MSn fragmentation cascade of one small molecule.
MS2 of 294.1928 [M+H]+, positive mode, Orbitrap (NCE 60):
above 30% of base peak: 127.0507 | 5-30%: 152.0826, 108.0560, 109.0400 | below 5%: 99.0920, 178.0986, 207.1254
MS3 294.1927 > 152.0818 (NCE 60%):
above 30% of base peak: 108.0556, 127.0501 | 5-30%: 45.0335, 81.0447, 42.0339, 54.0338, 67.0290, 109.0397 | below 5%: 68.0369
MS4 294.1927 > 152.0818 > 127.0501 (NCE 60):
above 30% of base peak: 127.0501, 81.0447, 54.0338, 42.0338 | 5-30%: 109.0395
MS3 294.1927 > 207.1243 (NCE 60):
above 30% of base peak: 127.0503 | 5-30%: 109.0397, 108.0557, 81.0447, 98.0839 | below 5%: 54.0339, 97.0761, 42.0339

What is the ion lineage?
C14H24N5O2+ -(C7H14N2O)-> C7H10N3O+
C14H24N5O2+ -(C4H9NO)-> C10H15N4O+
FORMULA: C14H23N5O2
SMILES: CC(C)NC(=O)CN1CCN(C(=O)c2cn(C)cn2)CC1
